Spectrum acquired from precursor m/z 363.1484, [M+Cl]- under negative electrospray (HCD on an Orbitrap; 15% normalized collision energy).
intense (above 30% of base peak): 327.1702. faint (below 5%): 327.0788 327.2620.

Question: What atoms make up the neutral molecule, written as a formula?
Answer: C19H24N2O3
Question: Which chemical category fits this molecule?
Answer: Benzenoids > Benzene and substituted derivatives > Benzoic acids and derivatives
Question: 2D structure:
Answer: c1cccc(CCC(C)NCC(O)c2ccc(O)c(C(N)=O)c2)c1
Question: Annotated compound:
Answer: labetalol
